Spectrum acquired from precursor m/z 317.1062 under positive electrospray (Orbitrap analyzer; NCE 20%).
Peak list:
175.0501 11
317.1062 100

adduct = [M+H]+
formula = C15H16N4O2S
smiles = CCCCc1nnc2sc(-c3ccc4c(c3)OCCO4)nn12
